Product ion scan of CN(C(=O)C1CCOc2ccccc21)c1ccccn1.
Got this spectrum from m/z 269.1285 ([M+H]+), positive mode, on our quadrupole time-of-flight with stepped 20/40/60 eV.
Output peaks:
strong (>30%): 133.0654 [C9H9O+] 109.0764 [C6H9N2+] 105.0702 [C8H9+] 269.1291 [C16H17N2O2+]
medium (5-30%): 77.0387 [C6H5+] 79.0543 [C6H7+] 103.0545 [C8H7+] 78.0347 [C5H4N+] 94.0529 [C5H6N2+]
weak (<5%): 251.1181 [C16H15N2O+] 107.0606 [C6H7N2+] 174.0917 [C11H12NO+] 115.0546 [C9H7+]
